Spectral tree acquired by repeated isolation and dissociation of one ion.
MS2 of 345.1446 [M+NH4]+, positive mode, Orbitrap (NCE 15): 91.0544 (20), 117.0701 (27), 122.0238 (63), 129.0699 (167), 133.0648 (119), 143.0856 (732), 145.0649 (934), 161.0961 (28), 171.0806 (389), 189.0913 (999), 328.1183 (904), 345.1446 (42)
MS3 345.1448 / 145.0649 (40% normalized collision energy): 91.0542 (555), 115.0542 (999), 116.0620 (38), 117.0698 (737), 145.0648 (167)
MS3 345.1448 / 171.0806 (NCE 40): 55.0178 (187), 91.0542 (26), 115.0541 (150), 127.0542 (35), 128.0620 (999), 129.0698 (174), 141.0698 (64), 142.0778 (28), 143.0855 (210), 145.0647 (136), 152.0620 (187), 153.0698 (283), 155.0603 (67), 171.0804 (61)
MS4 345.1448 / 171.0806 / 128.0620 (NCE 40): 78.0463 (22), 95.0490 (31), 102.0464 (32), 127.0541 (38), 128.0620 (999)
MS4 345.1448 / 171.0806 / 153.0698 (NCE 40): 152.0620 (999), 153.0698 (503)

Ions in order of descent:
C18H21N2O5+, minus C8H12N2O4 gives C10H9O+
C18H21N2O5+, minus C6H10N2O4 gives C12H11O+, minus C2H3O gives C10H8+
C18H21N2O5+, minus C6H10N2O4 gives C12H11O+, minus H2O gives C12H9+
1. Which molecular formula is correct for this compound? C18H17NO5
2. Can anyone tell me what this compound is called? 3BDO
3. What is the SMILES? O=C1OC(COc2ccccc2[N+](=O)[O-])CC1Cc1ccccc1
